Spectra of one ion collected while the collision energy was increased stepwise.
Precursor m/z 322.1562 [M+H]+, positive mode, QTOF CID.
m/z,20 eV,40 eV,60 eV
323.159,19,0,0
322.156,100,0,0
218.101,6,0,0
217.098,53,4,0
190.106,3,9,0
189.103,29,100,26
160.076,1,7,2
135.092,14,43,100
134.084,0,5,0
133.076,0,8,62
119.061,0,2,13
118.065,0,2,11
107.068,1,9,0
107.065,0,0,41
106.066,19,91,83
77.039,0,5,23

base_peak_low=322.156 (C19H20N3O2+); base_peak_high=135.092 (C8H11N2+)
Fragmentation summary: 217.098 C12H13N2O2+, 189.103 C11H13N2O+, 135.092 C8H11N2+, 133.076 C8H9N2+, 119.061 C7H7N2+, 118.065 C8H8N+, 106.066 C7H8N+, 77.039 C6H5+
Predicted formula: C19H19N3O2
Identify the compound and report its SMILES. C1(=O)CC(C(=O)N2CCCc3ncccc32)CN1c1ccccc1
